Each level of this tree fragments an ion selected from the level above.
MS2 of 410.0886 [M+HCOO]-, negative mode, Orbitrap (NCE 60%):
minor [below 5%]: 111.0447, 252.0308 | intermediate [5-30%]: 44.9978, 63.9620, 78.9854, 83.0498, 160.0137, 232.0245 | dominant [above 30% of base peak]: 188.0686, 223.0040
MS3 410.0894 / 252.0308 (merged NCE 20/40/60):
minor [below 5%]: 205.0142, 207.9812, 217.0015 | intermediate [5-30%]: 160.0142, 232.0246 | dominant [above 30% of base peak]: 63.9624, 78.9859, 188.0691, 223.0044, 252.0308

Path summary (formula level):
C16H19F3NO6S-, minus C7H10O4 gives C9H9F3NO2S-
- Which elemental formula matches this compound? C15H18F3NO4S
- Deduced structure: CS(=O)(=O)c1cc(CNC(=O)C2(O)CCCC2)cc(C(F)(F)F)c1
